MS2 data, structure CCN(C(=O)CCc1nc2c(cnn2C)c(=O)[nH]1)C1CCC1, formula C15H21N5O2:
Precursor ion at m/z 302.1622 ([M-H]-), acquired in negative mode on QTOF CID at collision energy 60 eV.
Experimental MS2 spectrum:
small [≤ 5 %]: 132.033,149.048 [C6H5N4O-],148.051 [C7H6N3O-],147.057,120.045,187.025 [C8H3N4O2-],106.041
medium [5–30 %]: 79.030,148.039,64.007
large [> 30 %]: 175.063 [C8H7N4O-],160.039
Ion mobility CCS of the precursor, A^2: 173.2
